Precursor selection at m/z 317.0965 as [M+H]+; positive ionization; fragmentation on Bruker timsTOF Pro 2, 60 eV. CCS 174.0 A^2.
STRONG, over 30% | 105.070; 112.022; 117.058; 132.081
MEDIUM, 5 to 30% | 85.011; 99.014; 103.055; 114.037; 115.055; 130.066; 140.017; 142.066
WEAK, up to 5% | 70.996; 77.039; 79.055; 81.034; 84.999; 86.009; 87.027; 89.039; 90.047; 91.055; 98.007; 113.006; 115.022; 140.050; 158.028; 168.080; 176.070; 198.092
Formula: C16H16N2O3S
Groups: carboxylic acid; amide; benzene ring; thiazole
Smiles: CCc1ncsc1C(=O)N1CCc2ccccc2C1C(=O)O
